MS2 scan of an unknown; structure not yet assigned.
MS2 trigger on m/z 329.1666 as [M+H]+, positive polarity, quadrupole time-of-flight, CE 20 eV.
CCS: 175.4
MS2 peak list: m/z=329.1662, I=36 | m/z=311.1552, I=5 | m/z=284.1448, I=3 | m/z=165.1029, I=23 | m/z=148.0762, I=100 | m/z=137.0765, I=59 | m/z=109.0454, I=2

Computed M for [M+H]+: 329.1666 - 1.0073 = 328.1593
43 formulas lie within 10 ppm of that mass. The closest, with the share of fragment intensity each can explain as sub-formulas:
C16H22F2N2O3 -1.6 ppm, 100%
C19H21FN2O2 +1.9 ppm, 100%
C14H22ClFN6 +4.5 ppm, 96%
C12H18F2N8O +6.6 ppm, 100%
C19H21FN2O2 and C16H22F2N2O3 tie on the fragments. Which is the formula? C19H21FN2O2 (+1.9 ppm, RDBE 10).
Fragment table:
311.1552 C19H20FN2O+, loss of water (H2O)
148.0762 C9H10NO+, loss of C10H12FNO
137.0765 C9H10F+, loss of C10H12N2O2
Answer: C19H21FN2O2, CC(=O)Nc1cccc(CNC(=O)C(C)(C)c2ccccc2F)c1
